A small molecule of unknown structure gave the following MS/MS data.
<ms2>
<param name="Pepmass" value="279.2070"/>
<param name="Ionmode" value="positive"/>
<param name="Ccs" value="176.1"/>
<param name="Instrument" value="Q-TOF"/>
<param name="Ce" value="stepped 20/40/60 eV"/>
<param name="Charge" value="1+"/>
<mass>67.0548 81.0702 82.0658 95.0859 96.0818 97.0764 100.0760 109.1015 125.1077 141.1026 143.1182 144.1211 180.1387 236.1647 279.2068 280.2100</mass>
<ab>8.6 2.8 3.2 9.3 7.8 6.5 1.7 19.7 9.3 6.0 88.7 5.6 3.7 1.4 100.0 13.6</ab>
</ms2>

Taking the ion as [M+H]+, the neutral mass is 279.2070 - 1.0073 = 278.1997 Da.
There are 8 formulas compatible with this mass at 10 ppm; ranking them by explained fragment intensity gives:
C16H26N2O2 +1.1 ppm, 84%
C9H23FN8O +6.6 ppm, 83%
C13H27FN2O3 -3.0 ppm, 48%
Parsimony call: C16H26N2O2 (+1.1 ppm, RDBE 5) beats C9H23FN8O, which covers the fragments equally but needs more heteroatom kinds.
Sub-formulas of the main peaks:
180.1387 C11H18NO+, loss of C5H9NO
143.1182 C7H15N2O+, loss of C9H12O
141.1026 C7H13N2O+, loss of C9H14O
125.1077 C7H13N2+, loss of C9H14O2
109.1015 C8H13+, loss of C8H14N2O2
97.0764 C5H9N2+, loss of C11H18O2
96.0818 C6H10N+, loss of C10H17NO2
95.0859 C7H11+, loss of C9H16N2O2
67.0548 C5H7+, loss of C11H20N2O2
Q: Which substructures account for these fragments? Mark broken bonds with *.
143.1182 *N1CCN2CC(O)CC2C1
141.1026 *N1CCN2CC(O)CC2C1
125.1077 *C1CC2CN(*)CCN2C1
109.1015 *CC1CC2CCC1C2
Assigned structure O=C(CC1CC2CCC1C2)N1CCN2CC(O)CC2C1; molecular formula C16H26N2O2.
